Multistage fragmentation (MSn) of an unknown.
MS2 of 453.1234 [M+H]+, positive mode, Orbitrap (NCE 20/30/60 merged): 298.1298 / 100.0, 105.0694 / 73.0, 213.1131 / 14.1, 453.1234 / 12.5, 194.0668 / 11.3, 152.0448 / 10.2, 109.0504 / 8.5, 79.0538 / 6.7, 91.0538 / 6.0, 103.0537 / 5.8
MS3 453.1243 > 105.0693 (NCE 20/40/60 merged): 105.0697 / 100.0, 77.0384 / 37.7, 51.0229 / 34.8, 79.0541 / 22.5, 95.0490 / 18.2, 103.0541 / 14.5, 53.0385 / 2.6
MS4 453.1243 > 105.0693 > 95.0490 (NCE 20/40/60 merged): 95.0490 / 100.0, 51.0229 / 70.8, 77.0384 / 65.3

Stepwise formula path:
C22H19ClFN6O2+ -(C14H10ClFN6O2)-> C8H9+
FORMULA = C22H18ClFN6O2
SMILES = Cn1c(=O)c2c(n(C)c1=O)n1c(-c3c(F)cccc3Cl)nnc1n2CCc1ccccc1
